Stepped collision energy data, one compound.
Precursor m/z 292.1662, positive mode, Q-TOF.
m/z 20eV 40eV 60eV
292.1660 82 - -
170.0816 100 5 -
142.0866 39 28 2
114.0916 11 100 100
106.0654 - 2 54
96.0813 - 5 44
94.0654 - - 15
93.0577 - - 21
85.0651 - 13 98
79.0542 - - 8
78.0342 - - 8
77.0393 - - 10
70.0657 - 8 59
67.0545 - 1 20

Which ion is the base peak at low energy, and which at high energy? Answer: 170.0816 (C8H12NO3+) and 114.0916 (C6H12NO+), respectively.
Determine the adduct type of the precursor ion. [M+H]+
Empirical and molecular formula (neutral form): C15H21N3O3
Proposed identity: 2-(3-hydroxy-2-oxoazepan-1-yl)-N-[2-(pyridin-3-yl)ethyl]acetamide
What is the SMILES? O=C(CN1CCCCC(O)C1=O)NCCc1cccnc1
